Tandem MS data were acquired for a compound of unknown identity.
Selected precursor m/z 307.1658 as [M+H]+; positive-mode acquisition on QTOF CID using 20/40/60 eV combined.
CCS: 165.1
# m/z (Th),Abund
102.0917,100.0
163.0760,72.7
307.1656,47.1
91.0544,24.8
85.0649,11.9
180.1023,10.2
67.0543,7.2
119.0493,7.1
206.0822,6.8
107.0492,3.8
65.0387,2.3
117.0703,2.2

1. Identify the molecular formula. C16H22N2O4
2. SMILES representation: O=C(NCCc1ccc2c(c1)OCCO2)NCC1CCOC1
3. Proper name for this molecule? 1-[2-(2,3-dihydro-1,4-benzodioxin-6-yl)ethyl]-3-[(oxolan-3-yl)methyl]urea
